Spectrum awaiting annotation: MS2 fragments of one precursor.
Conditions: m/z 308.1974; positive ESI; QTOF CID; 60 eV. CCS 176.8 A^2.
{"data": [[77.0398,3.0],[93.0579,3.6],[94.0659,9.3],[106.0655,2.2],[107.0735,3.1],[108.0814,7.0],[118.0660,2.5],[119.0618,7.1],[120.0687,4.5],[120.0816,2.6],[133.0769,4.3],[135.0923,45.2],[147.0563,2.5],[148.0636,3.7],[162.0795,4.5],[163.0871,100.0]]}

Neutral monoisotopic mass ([M+H]+): 308.1974 - 1.0073 = 307.1901 Da
Within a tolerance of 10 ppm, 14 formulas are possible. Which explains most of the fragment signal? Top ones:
C16H25N3O3 +1.7 ppm, 95%
C10H26N7O2P +5.1 ppm, 22%
C14H22FN7 -6.3 ppm, 41%
In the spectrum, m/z 162.0795 is attributed to C9H10N2O+ from C16H25N3O3, which C14H22FN7 cannot reproduce.
C16H25N3O3 is favoured by the fragmentation data (+1.7 ppm; RDBE 6).
Interpretation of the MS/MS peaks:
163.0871 C9H11N2O+, loss of C7H15NO2
162.0795 C9H10N2O+, loss of C7H16NO2
135.0923 C8H11N2+, loss of C8H15NO3
120.0687 C7H8N2+, loss of C9H18NO3
119.0618 C7H7N2+, loss of C9H19NO3
108.0814 C7H10N+, loss of C9H16N2O3
94.0659 C6H8N+, loss of C10H18N2O3
The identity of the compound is CCOCC1CN(C(=O)Nc2c(C)cc(C)nc2C)CCO1, formula C16H25N3O3.
